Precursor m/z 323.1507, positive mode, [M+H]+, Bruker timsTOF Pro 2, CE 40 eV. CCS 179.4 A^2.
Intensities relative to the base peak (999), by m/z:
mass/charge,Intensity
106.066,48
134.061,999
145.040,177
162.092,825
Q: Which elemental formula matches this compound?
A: C18H18N4O2
Q: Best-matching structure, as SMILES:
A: O=C(NC1CCCOC1c1ccncc1)c1cn2ccccc2n1
